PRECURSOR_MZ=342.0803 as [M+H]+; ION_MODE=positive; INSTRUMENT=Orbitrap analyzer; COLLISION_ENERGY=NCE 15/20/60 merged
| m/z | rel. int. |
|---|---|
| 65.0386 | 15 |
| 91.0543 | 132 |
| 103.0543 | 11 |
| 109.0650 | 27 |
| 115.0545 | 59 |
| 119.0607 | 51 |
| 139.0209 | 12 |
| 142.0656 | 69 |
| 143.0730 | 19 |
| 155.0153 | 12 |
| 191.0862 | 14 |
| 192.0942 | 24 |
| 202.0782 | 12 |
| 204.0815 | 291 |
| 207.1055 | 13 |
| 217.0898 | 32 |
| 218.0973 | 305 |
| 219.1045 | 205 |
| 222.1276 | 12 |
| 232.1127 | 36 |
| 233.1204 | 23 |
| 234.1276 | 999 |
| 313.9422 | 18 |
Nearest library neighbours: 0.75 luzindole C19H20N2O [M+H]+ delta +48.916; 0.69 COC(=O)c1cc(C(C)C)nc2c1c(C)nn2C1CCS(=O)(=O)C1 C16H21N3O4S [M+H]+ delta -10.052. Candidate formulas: C8H11ClF3N9O (+0.9 ppm), C16H9F2N5O2 (+1.7 ppm), C9H16ClN5O7 (-2.4 ppm), C18H15NO4S (+2.5 ppm), C12H17F2NO6S (-4.2 ppm); 47 CHNOPSFCl formulas within 5 ppm. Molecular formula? C18H15NO4S. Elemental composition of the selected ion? C18H16NO4S+. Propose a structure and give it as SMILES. C#CC1OC(=O)N(S(=O)(=O)c2ccc(C)cc2)c2cccc(C)c21.
